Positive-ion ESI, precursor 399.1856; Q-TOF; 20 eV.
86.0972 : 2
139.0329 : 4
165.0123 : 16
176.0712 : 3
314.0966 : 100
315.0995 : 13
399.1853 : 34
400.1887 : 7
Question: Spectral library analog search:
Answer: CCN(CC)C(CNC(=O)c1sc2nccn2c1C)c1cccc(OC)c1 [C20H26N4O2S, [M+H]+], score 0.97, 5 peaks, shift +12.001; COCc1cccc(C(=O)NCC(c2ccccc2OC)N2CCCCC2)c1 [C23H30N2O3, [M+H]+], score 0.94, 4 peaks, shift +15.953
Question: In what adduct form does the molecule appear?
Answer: [M+H]+
Question: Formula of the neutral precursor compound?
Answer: C21H26N4O2S
Question: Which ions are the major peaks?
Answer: 314.0966 C16H16N3O2S+, 176.0712 C10H10NO2+, 165.0123 C7H5N2OS+, 139.0329 C6H7N2S+
Question: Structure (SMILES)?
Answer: COc1ccccc1C(CNC(=O)c1sc2nccn2c1C)N1CCCCC1
